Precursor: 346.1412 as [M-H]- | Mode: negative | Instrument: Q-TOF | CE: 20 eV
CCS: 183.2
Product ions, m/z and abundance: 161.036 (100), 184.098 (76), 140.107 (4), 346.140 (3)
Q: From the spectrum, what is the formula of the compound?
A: C17H21N3O5
Q: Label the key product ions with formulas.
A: 184.098 C9H14NO3-; 161.036 C8H5N2O2-; 140.107 C8H14NO-
Q: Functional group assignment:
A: carboxylic acid; amide; benzene ring; pyrimidine
Q: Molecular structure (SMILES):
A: CCCCC(NC(=O)CCn1c(=O)[nH]c(=O)c2ccccc21)C(=O)O
Q: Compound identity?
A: 2-[3-(2,4-dioxo-1,2,3,4-tetrahydroquinazolin-1-yl)propanamido]hexanoic acid
